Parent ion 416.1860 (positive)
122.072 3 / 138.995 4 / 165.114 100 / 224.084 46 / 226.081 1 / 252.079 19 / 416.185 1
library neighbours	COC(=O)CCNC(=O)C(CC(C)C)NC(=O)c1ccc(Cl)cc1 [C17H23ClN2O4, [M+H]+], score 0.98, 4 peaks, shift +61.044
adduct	[M+H]+
neutral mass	415.1775
candidate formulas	C21H26ClN5O2 (+2.9 ppm), C10H25F4N7O6 (-3.7 ppm), C18H36Cl2NO3P (-5.4 ppm), C14H28F6N3O2P (-8.7 ppm); 112 CHNOPSFCl formulas within 10 ppm
formula	C21H26ClN5O2
groups	amide; benzene ring; piperazine; aryl chloride
smiles	CCC(C)C(NC(=O)c1ccc(Cl)cc1)C(=O)N1CCN(c2cnccn2)CC1
instrument	Bruker timsTOF Pro 2
collision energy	20 eV
ccs	194.9
